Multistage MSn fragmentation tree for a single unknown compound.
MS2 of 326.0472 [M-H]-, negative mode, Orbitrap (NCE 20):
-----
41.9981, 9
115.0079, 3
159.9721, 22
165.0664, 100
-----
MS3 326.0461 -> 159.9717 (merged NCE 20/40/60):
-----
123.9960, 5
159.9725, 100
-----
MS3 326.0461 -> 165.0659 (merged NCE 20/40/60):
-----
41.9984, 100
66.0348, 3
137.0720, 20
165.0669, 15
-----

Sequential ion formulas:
C14H14Cl2N3O2- -(C8H10N2O2)-> C6H4Cl2N-
C14H14Cl2N3O2- -(C6H5Cl2N)-> C8H9N2O2-
{"formula": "C14H15Cl2N3O2", "smiles": "Cn1cccc1C(O)CNC(=O)Nc1ccc(Cl)c(Cl)c1"}
